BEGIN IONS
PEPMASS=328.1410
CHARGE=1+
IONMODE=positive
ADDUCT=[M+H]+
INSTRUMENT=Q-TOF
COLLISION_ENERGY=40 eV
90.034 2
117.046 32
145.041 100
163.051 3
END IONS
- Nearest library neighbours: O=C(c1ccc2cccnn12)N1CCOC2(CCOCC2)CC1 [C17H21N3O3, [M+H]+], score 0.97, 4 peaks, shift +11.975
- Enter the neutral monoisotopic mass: 327.1331
- Suggest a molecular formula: C16H17N5O3
- Inferred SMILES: c1(C2C(C)OCCN2C(=O)c2cc3cnccc3[nH]2)nc(C)no1
